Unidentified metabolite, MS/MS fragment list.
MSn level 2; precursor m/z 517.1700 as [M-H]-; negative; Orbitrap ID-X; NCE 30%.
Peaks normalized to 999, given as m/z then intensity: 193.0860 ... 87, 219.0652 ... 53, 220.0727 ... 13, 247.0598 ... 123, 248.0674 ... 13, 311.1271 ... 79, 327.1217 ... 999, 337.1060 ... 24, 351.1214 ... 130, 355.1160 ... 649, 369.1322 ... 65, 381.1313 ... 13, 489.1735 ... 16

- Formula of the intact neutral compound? C26H30O11
- Any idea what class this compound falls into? Flavonoid glycosides
- Any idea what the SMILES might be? CC(C)=CCc1c(OC2OC(CO)C(O)C(O)C2O)cc(O)c2c1OC(c1ccc(O)cc1)C(O)C2=O
- Give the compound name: Phellamurin
